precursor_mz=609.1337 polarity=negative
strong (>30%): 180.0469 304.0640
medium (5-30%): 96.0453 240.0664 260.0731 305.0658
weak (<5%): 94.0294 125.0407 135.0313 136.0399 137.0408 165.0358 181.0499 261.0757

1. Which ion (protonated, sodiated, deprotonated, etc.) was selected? [2M-H]-
2. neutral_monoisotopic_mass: 305.0700
3. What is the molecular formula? C15H12FNO5
4. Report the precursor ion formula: C30H23F2N2O10-
5. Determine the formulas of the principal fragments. 260.0731 C14H11FNO3-, 240.0664 C14H10NO3-, 180.0469 C9H7FNO2-
6. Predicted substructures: carboxylic acid, amide, benzene ring, furan, aryl fluoride
7. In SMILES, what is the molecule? Fc1cccc2c1OC(C(=O)NCc1ccc(C(=O)O)o1)C2
8. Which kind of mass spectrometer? Bruker timsTOF Pro 2
9. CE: stepped 20/40/60 eV
10. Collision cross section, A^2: 238.8
